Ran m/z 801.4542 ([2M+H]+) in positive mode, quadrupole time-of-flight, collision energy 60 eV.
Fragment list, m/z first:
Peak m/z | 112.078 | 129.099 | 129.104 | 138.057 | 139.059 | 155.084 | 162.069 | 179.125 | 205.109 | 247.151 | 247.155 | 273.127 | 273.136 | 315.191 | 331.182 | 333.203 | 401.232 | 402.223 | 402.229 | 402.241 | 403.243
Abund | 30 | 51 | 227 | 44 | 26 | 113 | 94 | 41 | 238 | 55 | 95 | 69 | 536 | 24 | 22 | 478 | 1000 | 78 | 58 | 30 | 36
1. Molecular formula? C20H28N6O3
2. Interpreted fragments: 162.069 C8H8N3O+; 138.057 C7H8NO2+; 129.104 C6H13N2O+; 112.078 C6H10NO+
3. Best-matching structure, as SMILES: C(N)(=O)C1CN(C(=O)Nc2ccc(N3CCN(C(=O)C4CC4)CC3)nc2)CC1C
4. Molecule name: (3S,4S)-N1-[6-(4-cyclopropanecarbonylpiperazin-1-yl)pyridin-3-yl]-4-methylpyrrolidine-1,3-dicarboxamide
